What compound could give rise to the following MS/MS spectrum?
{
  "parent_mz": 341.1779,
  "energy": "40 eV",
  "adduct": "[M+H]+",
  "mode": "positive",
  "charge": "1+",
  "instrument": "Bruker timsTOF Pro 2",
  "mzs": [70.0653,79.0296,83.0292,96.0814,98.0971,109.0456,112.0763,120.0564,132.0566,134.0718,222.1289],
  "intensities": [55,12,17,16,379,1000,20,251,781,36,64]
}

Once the [M+H]+ adduct is accounted for, M = 341.1779 - 1.0073 = 340.1706 Da.
Elemental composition C19H21FN4O (+2.0 ppm, RDBE 11), picked from 44 formulas within 10 ppm.
Main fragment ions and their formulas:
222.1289 C13H17FNO+, loss of C6H5N3
134.0718 C7H8N3+, loss of C12H14FNO
109.0456 C7H6F+, loss of C12H16N4O; fluorobenzyl
98.0971 C6H12N+, loss of C13H10FN3O
70.0653 C4H8N+, loss of C15H14FN3O
Cleaved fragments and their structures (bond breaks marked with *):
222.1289 *CN1CCC(OCc2ccc(F)cc2)CC1
134.0718 *Cc1cnc2cnccn12
109.0456 *Cc1ccc(F)cc1
98.0971 *CN1CCC(*)CC1
Annotated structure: 4-[(4-fluorophenyl)methoxy]-1-({imidazo[1,2-a]pyrazin-3-yl}methyl)piperidine (C19H21FN4O), Fc1ccc(COC2CCN(Cc3cnc4cnccn34)CC2)cc1
